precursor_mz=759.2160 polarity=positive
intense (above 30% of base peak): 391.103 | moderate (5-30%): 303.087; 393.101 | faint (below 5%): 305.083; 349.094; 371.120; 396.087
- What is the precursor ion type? [2M+Na]+
- Write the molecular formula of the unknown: C17H21ClN2O5
- Functional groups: carboxylic acid, amide, benzene ring, morpholine, aryl chloride
- Please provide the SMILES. CC(=O)N(CC(=O)O)CC1CN(C(=O)c2cccc(Cl)c2C)CCO1
- MS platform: Bruker timsTOF Pro 2
- Energy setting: stepped 20/40/60 eV
- Collision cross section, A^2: 257.6
